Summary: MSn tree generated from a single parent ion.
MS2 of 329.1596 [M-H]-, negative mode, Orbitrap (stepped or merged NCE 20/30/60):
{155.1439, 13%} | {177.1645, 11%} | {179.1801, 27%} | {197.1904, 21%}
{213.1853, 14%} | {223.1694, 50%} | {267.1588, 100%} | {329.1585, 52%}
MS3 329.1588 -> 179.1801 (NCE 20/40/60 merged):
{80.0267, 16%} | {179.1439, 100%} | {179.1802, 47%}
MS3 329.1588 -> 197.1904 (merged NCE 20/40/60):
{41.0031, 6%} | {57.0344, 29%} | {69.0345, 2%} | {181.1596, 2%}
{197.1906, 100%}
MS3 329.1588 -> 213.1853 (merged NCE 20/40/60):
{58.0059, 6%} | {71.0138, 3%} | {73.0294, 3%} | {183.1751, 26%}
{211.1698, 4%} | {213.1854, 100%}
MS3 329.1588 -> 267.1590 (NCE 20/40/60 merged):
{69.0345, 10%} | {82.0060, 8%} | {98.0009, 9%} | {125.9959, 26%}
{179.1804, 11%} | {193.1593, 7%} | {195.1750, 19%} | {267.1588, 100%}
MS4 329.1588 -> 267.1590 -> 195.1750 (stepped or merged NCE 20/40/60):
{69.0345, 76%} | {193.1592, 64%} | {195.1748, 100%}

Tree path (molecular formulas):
C16H25O7- -(C3O6)-> C13H25O-
C16H25O7- -(C3O5)-> C13H25O2-
C16H25O7- -(CH2O3)-> C15H23O4- -(C2O3)-> C13H23O-
Based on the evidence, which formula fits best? C16H26O7. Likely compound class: Organic acids and derivatives > Carboxylic acids and derivatives > Tricarboxylic acids and derivatives. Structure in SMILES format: CCCCCCCCCCC1C(=O)OC(C(=O)O)C1(O)C(=O)O. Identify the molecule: 4-decyl-3-hydroxy-5-oxooxolane-2,3-dicarboxylic acid.
